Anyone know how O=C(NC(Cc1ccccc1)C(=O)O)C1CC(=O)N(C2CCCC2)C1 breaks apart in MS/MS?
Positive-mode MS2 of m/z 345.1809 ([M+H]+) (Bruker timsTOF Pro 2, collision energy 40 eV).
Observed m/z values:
(231.114, 0.15)|(214.087, 0.05)|(202.087, 0.28)|(198.113, 0.03)|(185.062, 0.02)|(184.076, 0.03)|(174.092, 0.11)|(166.087, 0.04)|(156.081, 0.02)|(152.107, 0.04)|(132.082, 0.06)|(130.050, 0.05)|(120.081, 1.00)|(112.040, 0.06)|(103.055, 0.05)|(98.097, 0.31)|(84.045, 0.23)
CCS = 184.2
